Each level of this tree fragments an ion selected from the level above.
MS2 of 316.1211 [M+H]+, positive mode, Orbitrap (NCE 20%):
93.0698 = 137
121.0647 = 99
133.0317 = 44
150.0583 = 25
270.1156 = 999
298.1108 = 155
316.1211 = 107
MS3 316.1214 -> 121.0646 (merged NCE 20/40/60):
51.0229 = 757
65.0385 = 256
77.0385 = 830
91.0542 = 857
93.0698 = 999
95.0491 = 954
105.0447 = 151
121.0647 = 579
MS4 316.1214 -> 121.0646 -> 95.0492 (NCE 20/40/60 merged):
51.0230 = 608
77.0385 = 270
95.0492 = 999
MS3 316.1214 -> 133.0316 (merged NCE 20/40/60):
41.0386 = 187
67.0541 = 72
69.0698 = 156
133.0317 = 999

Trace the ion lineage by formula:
C14H22NO5S+ -(C6H13NO4S)-> C8H9O+ -(C2H2)-> C6H7O+
C14H22NO5S+ -(C9H13NO3)-> C5H9O2S+
Formula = C14H21NO5S
Smiles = O=C(O)C1(C(=O)NCC2CCS(=O)(=O)C2)CC2(CCC2)C1
